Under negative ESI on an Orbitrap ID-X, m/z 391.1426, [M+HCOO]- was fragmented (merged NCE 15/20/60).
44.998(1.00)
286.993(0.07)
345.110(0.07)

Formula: C17H19FN4O3
Groups: amide, benzene ring, piperazine, pyrimidine, aryl fluoride
Smiles: CC(=O)N1CCN(C(=O)Cn2cnc3cc(F)c(C)cc3c2=O)CC1
